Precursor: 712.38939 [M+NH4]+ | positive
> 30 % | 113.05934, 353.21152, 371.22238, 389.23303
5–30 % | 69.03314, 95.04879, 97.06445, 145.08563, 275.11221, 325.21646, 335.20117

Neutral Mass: 694.3564
Formula: C36H54O13
Precursor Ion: C36H58NO13+
Class: Steroid lactones
Smiles: O(C1OC(CO)C(O)C(O)C1O)C1C(C)OC(OC2CCC3(C=O)C(CCC4C3CCC3(C)C(C5=CC(=O)OC5)CCC43O)C2)CC1OC
Name: Boivinide c
Reported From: Strophanthus boivinii
Instrument: Orbitrap ID-X
Collision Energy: NCE 20
